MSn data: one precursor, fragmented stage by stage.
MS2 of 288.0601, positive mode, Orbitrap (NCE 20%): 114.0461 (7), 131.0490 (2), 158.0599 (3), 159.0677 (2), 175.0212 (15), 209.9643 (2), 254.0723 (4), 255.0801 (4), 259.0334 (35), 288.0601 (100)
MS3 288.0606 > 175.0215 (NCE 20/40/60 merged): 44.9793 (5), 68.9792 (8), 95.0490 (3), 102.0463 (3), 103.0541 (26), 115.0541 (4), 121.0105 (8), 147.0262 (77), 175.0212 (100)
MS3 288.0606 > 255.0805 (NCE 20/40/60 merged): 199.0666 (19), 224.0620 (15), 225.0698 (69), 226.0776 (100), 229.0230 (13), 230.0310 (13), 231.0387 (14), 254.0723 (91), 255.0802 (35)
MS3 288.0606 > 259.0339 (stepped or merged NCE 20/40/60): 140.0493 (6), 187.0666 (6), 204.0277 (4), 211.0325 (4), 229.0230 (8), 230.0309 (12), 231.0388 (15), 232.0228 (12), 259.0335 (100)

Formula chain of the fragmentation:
C14H11FN3OS+ -(C4H4FN3)-> C10H7OS+
C14H11FN3OS+ -(HS)-> C14H10FN3O+
C14H11FN3OS+ -(CH3N)-> C13H8FN2OS+
1. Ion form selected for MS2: [M+H-H2O]+
2. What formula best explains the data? C14H12FN3O2S
3. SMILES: OC(CNc1ncc(F)cn1)c1ccc(-c2ccco2)s1
4. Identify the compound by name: 2-[(5-fluoropyrimidin-2-yl)amino]-1-[5-(furan-2-yl)thiophen-2-yl]ethan-1-ol
